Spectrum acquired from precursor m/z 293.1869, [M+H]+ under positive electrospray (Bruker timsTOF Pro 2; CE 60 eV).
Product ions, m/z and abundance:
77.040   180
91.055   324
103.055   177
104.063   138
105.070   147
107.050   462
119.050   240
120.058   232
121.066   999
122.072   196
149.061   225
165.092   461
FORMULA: C16H24N2O3
GROUPS: amide, methoxy, secondary amine, benzene ring, pyrrolidine
NAME: N-[(4,5-dimethoxy-2-methylphenyl)methyl]-N-methylpyrrolidine-3-carboxamide
SMILES: COc1cc(C)c(CN(C)C(=O)C2CCNC2)cc1OC
